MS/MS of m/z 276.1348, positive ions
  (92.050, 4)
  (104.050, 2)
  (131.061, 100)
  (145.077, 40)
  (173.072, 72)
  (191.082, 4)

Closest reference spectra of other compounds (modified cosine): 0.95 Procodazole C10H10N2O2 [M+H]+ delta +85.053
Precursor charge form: [M+H]+
Neutral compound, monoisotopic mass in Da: 275.1270
Formula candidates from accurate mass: C14H17N3O3 (+1.9 ppm), C13H22ClNO3 (-4.7 ppm), C8H19F2N3O5 (-6.4 ppm), C12H14FN7 (-7.1 ppm), C14H20ClF2N (+8.3 ppm); 16 CHNOPSFCl formulas within 10 ppm
Which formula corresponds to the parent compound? C14H17N3O3
What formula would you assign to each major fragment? 173.072 C10H9N2O+; 145.077 C9H9N2+; 131.061 C8H7N2+
Functional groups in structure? carboxylic acid, amide, benzene ring, imidazole
Structural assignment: CC(C(=O)O)N(C)C(=O)CCc1nc2ccccc2[nH]1
Instrument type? Bruker timsTOF Pro 2
Collision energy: 40 eV
CCS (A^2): 162.6
